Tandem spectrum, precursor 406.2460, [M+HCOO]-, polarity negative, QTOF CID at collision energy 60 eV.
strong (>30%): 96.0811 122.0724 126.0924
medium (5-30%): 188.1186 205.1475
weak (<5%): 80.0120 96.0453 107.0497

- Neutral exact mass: 361.2478
- Best-fit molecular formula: C19H31N5O2
- Annotated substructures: alcohol, urea, piperidine, pyrimidine
- SMILES: C1CC(NC(=O)N2CCCCC2CCO)CCN1c1cc(CC)ncn1
